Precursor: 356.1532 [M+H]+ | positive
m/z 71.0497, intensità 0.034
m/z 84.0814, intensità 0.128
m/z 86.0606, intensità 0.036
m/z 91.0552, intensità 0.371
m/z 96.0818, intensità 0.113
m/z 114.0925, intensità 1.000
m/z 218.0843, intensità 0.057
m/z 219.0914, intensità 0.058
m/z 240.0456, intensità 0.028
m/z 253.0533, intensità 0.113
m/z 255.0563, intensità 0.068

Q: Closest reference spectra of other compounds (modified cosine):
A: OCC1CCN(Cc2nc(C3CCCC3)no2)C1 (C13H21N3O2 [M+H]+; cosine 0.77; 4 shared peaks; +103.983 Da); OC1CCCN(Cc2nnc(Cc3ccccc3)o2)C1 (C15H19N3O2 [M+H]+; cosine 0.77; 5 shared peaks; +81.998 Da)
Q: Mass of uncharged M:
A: 355.1451
Q: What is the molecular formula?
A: C20H22ClN3O
Q: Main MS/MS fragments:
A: 114.0925 C6H12NO+, 91.0552 C7H7+, 84.0814 C5H10N+
Q: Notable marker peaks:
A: 91.0552 = benzyl/tropylium, 84.0814 = tetrahydropyridinium (piperidine type)
Q: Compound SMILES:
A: OC1CCCN(Cc2nc3cc(Cl)ccc3n2Cc2ccccc2)C1
Q: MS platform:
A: Bruker timsTOF Pro 2
Q: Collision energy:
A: 60 eV
Q: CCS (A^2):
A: 186.2
